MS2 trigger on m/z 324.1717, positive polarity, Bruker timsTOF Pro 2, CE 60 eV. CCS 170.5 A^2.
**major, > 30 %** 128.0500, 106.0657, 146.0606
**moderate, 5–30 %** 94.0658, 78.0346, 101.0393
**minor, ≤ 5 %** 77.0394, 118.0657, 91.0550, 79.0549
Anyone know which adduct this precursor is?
[M+H]+
Formula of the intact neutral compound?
C19H21N3O2
What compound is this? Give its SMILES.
CN(CCc1ccccn1)C(=O)CC1CC(=O)Nc2ccccc21
